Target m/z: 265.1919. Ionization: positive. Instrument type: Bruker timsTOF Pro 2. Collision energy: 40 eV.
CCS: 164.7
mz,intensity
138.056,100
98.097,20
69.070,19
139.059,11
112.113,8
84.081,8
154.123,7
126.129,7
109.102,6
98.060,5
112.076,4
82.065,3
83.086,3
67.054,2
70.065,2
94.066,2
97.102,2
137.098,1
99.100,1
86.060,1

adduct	[M+H]+
neutral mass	264.1838
precursor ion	C15H25N2O2+
fragments	154.123 C9H16NO+, 138.056 C7H8NO2+, 126.129 C8H16N+, 112.113 C7H14N+, 109.102 C8H13+, 98.097 C6H12N+, 84.081 C5H10N+, 69.070 C5H9+
formula	C15H24N2O2
rdbe	5
groups	amide
smiles	C1CCC(CC)CCN1C(=O)c1cc(C(C)C)on1
